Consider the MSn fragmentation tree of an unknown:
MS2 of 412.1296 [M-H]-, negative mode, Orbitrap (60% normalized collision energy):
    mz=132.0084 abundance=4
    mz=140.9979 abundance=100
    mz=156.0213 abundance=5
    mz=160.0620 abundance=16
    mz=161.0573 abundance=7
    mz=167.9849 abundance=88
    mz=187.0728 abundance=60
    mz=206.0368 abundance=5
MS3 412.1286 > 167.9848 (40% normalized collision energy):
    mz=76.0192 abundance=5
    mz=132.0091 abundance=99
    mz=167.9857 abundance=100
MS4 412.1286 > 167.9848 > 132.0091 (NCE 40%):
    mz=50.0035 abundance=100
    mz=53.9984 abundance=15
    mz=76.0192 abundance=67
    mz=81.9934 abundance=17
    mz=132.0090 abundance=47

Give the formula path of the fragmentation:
C19H19ClN7O2- -(C12H16N6)-> C7H3ClNO2- -(ClH)-> C7H2NO2-
- Molecular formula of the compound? C19H20ClN7O2
- In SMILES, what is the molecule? COc1ccc(Cl)cc1NC(=O)C1CCCN(c2cc(-n3cncn3)ncn2)C1
